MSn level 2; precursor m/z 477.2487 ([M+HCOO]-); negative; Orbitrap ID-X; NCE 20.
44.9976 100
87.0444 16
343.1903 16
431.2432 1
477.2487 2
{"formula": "C25H36O6", "class": "Hydroxysteroids", "groups": "ester, ketone, alcohol, steroid-type tetracycle", "name": "hydrocortisone butyrate", "smiles": "CCCC(=O)OC1(C(=O)CO)CCC2C3CCC4=CC(=O)CCC4(C)C3C(O)CC21C"}
